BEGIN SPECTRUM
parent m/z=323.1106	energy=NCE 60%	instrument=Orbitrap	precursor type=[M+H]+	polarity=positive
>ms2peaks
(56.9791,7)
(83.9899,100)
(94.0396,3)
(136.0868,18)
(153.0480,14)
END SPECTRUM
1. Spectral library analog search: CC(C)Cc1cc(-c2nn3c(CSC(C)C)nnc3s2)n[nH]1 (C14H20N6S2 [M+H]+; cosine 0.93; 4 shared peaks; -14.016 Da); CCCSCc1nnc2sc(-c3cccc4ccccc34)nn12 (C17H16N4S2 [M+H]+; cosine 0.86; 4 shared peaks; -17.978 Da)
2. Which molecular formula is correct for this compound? C13H18N6S2
3. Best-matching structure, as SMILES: [nH]1nc(-c2nn3c(CSCCC)nnc3s2)cc1C(C)C
